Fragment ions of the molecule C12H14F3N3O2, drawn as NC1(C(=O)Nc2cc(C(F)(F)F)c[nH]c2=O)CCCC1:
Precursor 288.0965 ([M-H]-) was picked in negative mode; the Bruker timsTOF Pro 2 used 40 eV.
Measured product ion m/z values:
119.005 2
148.026 15
150.019 3
157.022 65
167.006 12
176.020 100
177.028 81
184.009 57
187.012 36
201.016 9
203.008 4
220.088 5
288.098 61
